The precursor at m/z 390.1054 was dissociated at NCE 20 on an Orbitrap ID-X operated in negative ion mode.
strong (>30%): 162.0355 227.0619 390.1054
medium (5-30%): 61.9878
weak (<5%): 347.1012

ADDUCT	[M-H]-
CANDIDATE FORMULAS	C14H25ClF2NO5P (0.0 ppm), C16H25NO6S2 (+0.9 ppm), C22H15F2N3O2 (-1.4 ppm), C28H13N3 (+4.4 ppm), C10H18F4N7O3P (-4.6 ppm); 70 CHNOPSFCl formulas within 5 ppm
FORMULA	C22H15F2N3O2
SMILES	c1cccnc1C(NC(=O)c1cc(=O)[nH]c2ccc(F)cc12)c1cccc(F)c1
